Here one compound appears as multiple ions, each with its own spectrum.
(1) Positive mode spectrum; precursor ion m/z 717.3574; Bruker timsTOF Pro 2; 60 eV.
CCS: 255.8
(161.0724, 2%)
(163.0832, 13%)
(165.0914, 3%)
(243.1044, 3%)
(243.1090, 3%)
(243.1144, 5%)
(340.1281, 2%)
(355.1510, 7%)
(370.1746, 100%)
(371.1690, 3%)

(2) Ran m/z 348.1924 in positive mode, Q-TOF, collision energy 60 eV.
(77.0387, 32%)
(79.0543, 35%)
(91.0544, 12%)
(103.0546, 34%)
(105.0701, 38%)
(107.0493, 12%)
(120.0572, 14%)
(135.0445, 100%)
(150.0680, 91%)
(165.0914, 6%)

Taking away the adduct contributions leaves 347.1841 from 717.3574 as [2M+Na]+, 347.1851 from 348.1924 as [M+H]+.
Formula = C18H25N3O4
Fragments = from the [M+H]+ precursor, 150.0680 C7H8N3O+, 135.0445 C8H7O2+, 105.0701 C8H9+, 103.0546 C8H7+, 79.0543 C6H7+
Smiles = COc1ccc(OC)c(C(C)NC(=O)N(C)Cc2c(C)noc2C)c1
Name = 1-[1-(2,5-dimethoxyphenyl)ethyl]-3-[(3,5-dimethyl-1,2-oxazol-4-yl)methyl]-3-methylurea
